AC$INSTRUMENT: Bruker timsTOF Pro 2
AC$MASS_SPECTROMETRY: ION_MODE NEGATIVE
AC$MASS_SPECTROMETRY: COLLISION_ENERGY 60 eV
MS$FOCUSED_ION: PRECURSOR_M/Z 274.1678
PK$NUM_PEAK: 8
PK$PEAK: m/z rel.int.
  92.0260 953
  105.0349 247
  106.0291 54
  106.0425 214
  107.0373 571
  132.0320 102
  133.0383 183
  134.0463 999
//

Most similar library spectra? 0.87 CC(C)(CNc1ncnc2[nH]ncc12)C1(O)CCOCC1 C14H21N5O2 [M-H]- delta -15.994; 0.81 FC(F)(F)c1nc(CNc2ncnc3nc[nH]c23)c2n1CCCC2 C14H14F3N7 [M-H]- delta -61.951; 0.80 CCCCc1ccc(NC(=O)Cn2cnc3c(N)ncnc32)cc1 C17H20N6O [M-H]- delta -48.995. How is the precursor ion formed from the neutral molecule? [M-H]-. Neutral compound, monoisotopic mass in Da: 275.1746. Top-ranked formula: C14H21N5O. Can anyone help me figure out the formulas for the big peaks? 134.0463 C5H4N5-, 132.0320 C5H2N5-. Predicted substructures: pyrazole; pyrimidine. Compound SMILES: CC(C)(C)C1OCCC1CNc1ncnc2[nH]ncc12.
